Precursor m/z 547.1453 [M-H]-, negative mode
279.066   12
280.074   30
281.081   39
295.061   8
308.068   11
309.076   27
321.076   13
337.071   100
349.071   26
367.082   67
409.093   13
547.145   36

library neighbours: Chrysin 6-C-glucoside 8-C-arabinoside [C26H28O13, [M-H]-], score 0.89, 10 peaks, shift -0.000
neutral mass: 548.1530
formula: C26H28O13
precursor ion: C26H27O13-
fragments: 367.082 C20H15O7-; 337.071 C19H13O6-; 281.081 C17H13O4-
neutral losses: C6H12O6 (a hexose) to 367.082
class: Flavonoids
groups: phenol, alcohol, benzene ring
smiles: O=c1cc(-c2ccccc2)oc2c(C3OC(CO)C(O)C(O)C3O)c(O)c(C3OCC(O)C(O)C3O)c(O)c12
name: Chrysin 6-C-arabinoside 8-C-glucoside
reported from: Scutellaria baicalensis
instrument: Orbitrap ID-X, MSn scans merged into one pseudo-MS2
collision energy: merged NCE 20/40/45/60
